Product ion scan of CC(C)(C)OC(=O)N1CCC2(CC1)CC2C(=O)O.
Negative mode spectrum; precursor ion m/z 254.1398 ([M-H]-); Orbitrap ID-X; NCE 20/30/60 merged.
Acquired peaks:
strong (>30%): 154.0865 254.1394
medium (5-30%): 180.0658
weak (<5%): 41.9980 57.0340 73.0652
